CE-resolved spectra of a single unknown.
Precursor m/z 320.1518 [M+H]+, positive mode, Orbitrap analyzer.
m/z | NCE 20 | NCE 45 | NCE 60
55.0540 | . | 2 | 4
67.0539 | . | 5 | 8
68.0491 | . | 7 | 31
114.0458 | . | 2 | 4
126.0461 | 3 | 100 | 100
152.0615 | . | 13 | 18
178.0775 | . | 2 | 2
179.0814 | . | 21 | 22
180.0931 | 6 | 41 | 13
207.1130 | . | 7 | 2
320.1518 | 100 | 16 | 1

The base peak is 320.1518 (C15H19FN5O2+) when the collision energy is low and 126.0461 (C5H5FN3+) when it is high.
Fragments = 180.0931 C9H11FN3+; 179.0814 C9H11N2O2+; 152.0615 C7H7FN3+; 126.0461 C5H5FN3+; 68.0491 C4H6N+
Formula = C15H18FN5O2
Name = 3-cyclopropyl-1-[1-(5-fluoropyrimidin-4-yl)piperidin-4-yl]imidazolidine-2,4-dione
Smiles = C1CN(c2ncncc2F)CCC1N1CC(=O)N(C2CC2)C1=O
